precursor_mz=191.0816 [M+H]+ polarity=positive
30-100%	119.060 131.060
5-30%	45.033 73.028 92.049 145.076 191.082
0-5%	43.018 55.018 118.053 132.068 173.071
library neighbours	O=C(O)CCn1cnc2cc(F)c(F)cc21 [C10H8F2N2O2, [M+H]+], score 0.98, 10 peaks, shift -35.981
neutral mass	190.0742
candidate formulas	C10H10N2O2 (+0.5 ppm)
formula	C10H10N2O2
smiles	O=C(O)CCn1cnc2ccccc21
instrument	Orbitrap ID-X
collision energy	NCE 45
